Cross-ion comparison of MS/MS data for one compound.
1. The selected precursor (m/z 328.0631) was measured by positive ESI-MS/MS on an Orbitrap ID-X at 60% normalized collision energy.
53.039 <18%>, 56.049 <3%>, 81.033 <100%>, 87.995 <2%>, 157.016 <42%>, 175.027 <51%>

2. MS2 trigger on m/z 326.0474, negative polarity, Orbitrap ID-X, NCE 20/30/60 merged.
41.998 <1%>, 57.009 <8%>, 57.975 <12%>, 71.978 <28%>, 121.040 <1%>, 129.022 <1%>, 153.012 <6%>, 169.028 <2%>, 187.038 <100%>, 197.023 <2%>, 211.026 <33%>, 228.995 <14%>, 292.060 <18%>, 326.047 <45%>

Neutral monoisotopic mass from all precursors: 327.0558 from 328.0631 as [M+H]+, 327.0547 from 326.0474 as [M-H]-.
Determine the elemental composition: C12H14ClN5O2S. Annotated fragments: from the [M+H]+ precursor, 157.016 C6H6ClN2O+; 81.033 C5H5O+; 53.039 C4H5+. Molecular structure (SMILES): Cc1c(Cl)c(C(=O)NNC(=S)NCc2ccco2)nn1C.
